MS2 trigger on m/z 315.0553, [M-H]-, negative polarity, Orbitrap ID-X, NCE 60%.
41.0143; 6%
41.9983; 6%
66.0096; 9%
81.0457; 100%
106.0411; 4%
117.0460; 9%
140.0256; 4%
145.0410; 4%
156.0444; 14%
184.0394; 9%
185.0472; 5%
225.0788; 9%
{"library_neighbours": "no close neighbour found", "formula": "C14H12N4O3S", "diagnostic_ions": "41.9983 = cyanate", "rdbe": "11", "smiles": "C=CCn1c(=O)c2ccccc2n2c(SCC(=O)O)nnc12"}
